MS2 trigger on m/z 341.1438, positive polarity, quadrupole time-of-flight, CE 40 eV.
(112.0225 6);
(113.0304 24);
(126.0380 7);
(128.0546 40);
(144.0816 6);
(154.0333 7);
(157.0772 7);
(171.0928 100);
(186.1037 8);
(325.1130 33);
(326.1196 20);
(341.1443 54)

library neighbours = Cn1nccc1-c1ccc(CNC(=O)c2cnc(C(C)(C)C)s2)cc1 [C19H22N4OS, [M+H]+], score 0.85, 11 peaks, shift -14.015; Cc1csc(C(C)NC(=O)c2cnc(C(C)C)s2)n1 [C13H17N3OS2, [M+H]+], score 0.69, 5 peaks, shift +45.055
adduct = [M+H]+
candidate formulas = C18H26ClO2P (+1.8 ppm), C18H20N4OS (+2.2 ppm), C9H21ClN8O4 (-2.7 ppm), C23H17FN2 (-3.1 ppm), C16H30Cl2OS (-8.6 ppm); 59 CHNOPSFCl formulas within 10 ppm
formula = C18H20N4OS
fragments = 325.1130 C17H17N4OS+, 171.0928 C11H11N2+, 128.0546 C6H10NS+
groups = amide, benzene ring, pyrazole, thiazole
smiles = N(Cc1ccc(-c2ccnn2C)cc1)C(=O)c1cnc(C(C)C)s1
